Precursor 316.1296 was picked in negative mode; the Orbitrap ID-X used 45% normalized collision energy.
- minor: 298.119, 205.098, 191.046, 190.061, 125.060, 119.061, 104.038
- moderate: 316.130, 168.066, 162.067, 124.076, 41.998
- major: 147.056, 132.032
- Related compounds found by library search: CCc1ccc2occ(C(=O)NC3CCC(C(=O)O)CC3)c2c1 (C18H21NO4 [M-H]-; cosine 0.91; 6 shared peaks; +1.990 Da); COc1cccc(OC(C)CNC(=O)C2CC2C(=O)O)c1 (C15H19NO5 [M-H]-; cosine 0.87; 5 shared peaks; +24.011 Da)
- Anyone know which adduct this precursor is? [M-H]-
- Formula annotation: C16H19N3O4
- Key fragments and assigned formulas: 168.066 C8H10NO3-; 147.056 C8H7N2O-; 132.032 C7H4N2O-; 124.076 C7H10NO-; 41.998 CNO-
- Indicative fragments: 41.998 = cyanate
- Top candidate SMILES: Cn1cc(C(=O)NC2CCC(C(=O)O)CC2)c(-c2ccco2)n1
- Which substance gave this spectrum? 4-[3-(furan-2-yl)-1-methyl-1H-pyrazole-4-amido]cyclohexane-1-carboxylic acid
